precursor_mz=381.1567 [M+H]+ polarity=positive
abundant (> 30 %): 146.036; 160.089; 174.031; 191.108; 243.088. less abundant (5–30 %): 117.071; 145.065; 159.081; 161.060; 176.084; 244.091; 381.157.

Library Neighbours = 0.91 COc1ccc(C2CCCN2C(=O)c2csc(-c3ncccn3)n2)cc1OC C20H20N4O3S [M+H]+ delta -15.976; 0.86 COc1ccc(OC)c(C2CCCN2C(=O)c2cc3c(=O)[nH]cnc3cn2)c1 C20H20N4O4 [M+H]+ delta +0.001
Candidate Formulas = C9H23ClF2N8O4 (-1.2 ppm), C20H20N4O4 (+2.5 ppm), C10H18F6N8O (-3.6 ppm), C22H24ClF3 (-6.4 ppm); 108 CHNOPSFCl formulas within 10 ppm
Formula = C20H20N4O4
Precursor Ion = C20H21N4O4+
Fragments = 243.088 C12H11N4O2+, 191.108 C12H15O2+, 174.031 C8H4N3O2+, 146.036 C7H4N3O+, 145.065 C10H9O+
Smiles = C1CCN(C(=O)c2cc3c(=O)[nH]cnc3cn2)C1c1ccc(OC)c(OC)c1
Instrument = Bruker timsTOF Pro 2
Collision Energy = stepped 20/40/60 eV
Ccs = 186.2
